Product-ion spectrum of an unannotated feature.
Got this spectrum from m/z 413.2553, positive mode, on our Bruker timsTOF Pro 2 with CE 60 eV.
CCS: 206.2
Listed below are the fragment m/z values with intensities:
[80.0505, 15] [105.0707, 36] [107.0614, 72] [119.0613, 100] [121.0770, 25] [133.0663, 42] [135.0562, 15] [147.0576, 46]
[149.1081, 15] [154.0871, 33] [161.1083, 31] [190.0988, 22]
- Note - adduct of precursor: [M+H]+
- Deduce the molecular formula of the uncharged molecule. C23H32N4O3
- Structure, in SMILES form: COCCN1C(=O)CC(CNC(=O)c2cc(C)cc(C)c2)C1c1cnn(C(C)C)c1
